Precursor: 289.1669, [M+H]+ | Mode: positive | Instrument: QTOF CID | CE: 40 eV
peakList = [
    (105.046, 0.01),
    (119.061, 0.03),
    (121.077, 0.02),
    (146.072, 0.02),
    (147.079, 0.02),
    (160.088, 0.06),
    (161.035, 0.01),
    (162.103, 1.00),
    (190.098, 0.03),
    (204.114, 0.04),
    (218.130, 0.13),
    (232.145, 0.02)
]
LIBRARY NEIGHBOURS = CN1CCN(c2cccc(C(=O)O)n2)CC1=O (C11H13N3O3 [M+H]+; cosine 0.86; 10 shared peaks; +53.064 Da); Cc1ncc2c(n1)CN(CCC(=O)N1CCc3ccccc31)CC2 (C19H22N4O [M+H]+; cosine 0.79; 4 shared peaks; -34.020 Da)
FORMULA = C15H20N4O2
FRAGMENTS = 218.130 C12H16N3O+; 204.114 C11H14N3O+; 190.098 C10H12N3O+; 162.103 C9H12N3+; 160.088 C9H10N3+
SMILES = O=C(c1cccc(N2CCN(C)C(=O)C2)n1)N1CCCC1
